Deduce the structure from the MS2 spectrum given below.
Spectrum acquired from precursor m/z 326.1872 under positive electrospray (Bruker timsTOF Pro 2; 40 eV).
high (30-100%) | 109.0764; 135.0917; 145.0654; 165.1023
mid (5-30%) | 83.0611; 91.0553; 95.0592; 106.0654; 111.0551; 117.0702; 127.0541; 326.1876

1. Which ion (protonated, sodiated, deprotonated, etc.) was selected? [M+H]+
2. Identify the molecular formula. C19H23N3O2
3. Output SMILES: c1ccccc1C1CC1C(=O)NC1CCOC(c2cncn2C)C1
